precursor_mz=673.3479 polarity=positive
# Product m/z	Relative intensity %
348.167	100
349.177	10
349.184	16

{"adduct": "[2M+Na]+", "formula": "C19H23N3O2", "instrument": "Bruker timsTOF Pro 2", "collision_energy": "60 eV", "ccs": "276.9"}
